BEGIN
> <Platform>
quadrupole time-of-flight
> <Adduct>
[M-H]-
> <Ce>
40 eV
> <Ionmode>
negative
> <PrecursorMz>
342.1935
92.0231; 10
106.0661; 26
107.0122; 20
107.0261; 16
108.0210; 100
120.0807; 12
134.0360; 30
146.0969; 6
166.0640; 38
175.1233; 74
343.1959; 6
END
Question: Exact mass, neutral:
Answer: 343.2008
Question: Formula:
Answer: C18H25N5O2
Question: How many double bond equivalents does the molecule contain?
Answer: 9
Question: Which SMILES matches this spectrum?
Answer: O(C)CCn1cc(NC(=O)N2CCN(c3cccc(C)c3)CC2)cn1
